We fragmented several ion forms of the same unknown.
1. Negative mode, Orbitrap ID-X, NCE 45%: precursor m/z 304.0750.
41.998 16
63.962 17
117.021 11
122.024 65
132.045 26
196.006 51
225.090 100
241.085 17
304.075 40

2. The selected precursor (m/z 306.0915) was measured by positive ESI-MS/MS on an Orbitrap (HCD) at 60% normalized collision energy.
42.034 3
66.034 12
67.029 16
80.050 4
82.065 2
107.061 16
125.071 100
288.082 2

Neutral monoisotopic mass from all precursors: 305.0823 from 304.0750 as [M-H]-, 305.0842 from 306.0915 as [M+H]+.
Neutral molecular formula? C14H15N3O3S
Which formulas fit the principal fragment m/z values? from the [M-H]- precursor, 225.090 C13H11N3O-, 196.006 C8H6NO3S-, 117.021 C7H3NO-, 63.962 O2S-, 41.998 CNO-
Structure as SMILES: Cc1cc(C)nc(C(=O)Nc2ccc(S(C)(=O)=O)cc2)n1
